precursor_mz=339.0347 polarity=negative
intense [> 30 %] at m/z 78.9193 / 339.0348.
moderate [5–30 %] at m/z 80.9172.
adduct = [M-H]-
neutral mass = 340.0423
formula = C14H17BrN2O3
diagnostic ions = 78.9193 = bromide
name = 3-bromo-5-(octahydro-2H-1,4-benzoxazine-4-carbonyl)-1,2-dihydropyridin-2-one
smiles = O=C(c1c[nH]c(=O)c(Br)c1)N1CCOC2CCCCC21
instrument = Bruker timsTOF Pro 2
collision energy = 40 eV
ccs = 173.4
